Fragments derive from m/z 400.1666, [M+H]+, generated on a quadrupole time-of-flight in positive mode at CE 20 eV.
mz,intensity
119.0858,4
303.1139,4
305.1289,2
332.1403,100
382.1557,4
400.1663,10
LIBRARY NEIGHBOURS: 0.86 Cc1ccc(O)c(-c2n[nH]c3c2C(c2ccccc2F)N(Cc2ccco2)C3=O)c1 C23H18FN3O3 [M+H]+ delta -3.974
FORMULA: C24H21N3O3
FRAGMENTS: 382.1557 C24H20N3O2+; 332.1403 C20H18N3O2+; 303.1139 C19H15N2O2+; 119.0858 C9H11+
RDBE: 16
GROUPS: lactam, phenol, benzene ring, furan, pyrazole
SMILES: CCc1ccc(C2c3c(-c4ccccc4O)n[nH]c3C(=O)N2Cc2ccco2)cc1
NAME: 4-(4-ethylphenyl)-5-[(furan-2-yl)methyl]-3-(2-hydroxyphenyl)-1H,4H,5H,6H-pyrrolo[3,4-c]pyrazol-6-one
